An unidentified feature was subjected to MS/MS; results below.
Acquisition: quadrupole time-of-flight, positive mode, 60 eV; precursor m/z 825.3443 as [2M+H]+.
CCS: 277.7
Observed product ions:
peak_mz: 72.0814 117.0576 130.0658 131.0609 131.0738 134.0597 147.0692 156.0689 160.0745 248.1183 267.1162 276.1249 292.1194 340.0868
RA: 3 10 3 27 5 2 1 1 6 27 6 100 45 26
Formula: C20H24N6O2S
Rdbe: 12
Groups: aniline nitrogen; sulfonamide; benzene ring
Smiles: CCN(CC)S(=O)(=O)c1ccc2c(c1)CCN2Cc1nnnn1-c1ccccc1
